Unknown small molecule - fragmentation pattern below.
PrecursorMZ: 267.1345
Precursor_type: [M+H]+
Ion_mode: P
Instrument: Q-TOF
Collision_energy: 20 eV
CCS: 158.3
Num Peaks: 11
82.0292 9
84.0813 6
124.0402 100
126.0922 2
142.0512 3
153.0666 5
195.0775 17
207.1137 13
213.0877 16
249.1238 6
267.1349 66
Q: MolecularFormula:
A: C13H18N2O4
Q: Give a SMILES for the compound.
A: Cc1noc(C)c1C(=O)N(CCC(=O)O)CC1CC1
Q: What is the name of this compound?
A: 3-[N-(cyclopropylmethyl)-1-(3,5-dimethyl-1,2-oxazol-4-yl)formamido]propanoic acid
